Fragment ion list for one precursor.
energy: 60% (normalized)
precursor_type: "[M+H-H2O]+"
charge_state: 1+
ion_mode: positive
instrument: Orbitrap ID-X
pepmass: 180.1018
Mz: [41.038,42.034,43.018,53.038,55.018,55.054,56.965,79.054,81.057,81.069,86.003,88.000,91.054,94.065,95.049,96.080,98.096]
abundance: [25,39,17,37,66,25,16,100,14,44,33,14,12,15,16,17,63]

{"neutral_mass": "197.1052", "precursor_ion": "C10H14NO2+", "fragments": "98.096 C6H12N+; 86.003 C6N+; 55.018 C3H3O+; 42.034 C2H4N+; 41.038 C3H5+", "formula": "C10H15NO3", "rdbe": "4", "groups": "carboxylic acid", "smiles": "CC(C)(C)c1cnc(CCC(=O)O)o1"}
